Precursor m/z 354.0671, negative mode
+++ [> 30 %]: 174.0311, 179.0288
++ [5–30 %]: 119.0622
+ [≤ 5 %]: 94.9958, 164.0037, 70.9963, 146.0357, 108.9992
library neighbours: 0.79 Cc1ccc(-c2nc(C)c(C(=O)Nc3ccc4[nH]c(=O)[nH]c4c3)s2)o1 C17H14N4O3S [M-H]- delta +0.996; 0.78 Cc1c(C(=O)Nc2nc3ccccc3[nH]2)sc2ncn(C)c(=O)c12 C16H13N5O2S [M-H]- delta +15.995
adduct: [M-H]-
candidate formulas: C16H13N5O3S (+1.3 ppm), C10H18ClN5O5S (+7.5 ppm), C8H20ClFN3O7P (+9.1 ppm); 115 CHNOPSFCl formulas within 10 ppm
formula: C16H13N5O3S
fragments: 179.0288 C8H7N2OS-, 174.0311 C8H4N3O2-
rdbe: 13
smiles: Cc1c(C(=O)Nc2ccc3[nH]c(=O)[nH]c3c2)sc2ncn(C)c(=O)c12
instrument: Bruker timsTOF Pro 2
collision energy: 40 eV
ccs: 186.5
